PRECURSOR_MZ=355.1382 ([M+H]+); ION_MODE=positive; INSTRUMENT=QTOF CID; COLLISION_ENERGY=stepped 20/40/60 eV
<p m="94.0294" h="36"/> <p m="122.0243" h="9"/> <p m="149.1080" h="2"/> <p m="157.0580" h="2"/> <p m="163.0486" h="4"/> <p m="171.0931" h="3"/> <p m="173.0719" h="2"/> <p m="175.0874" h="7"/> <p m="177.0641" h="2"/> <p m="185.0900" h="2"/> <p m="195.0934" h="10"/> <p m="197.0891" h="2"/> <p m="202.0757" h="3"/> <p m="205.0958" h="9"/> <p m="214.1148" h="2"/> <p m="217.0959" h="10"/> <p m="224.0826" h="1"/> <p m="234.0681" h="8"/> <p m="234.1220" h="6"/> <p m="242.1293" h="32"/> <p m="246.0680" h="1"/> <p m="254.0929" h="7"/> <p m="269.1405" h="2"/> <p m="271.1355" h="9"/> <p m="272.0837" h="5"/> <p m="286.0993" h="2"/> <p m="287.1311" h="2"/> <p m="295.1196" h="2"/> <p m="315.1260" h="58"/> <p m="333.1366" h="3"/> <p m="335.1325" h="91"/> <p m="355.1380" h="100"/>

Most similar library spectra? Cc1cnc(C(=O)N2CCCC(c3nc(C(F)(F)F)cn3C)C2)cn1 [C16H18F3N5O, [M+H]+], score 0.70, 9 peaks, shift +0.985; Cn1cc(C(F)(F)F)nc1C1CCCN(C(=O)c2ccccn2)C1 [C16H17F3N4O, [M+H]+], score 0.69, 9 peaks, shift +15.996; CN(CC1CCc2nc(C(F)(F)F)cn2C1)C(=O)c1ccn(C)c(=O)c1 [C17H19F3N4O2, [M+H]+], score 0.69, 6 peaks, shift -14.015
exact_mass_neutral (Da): 354.1304
Give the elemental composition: C16H17F3N4O2
Formula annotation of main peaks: 335.1325 C16H17F2N4O2+; 315.1260 C16H16FN4O2+; 217.0959 C10H12F3N2+; 205.0958 C9H12F3N2+; 122.0243 C6H4NO2+
Proposed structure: Cn1cc(C(F)(F)F)nc1C1CCCN(C(=O)c2cccc(=O)[nH]2)C1
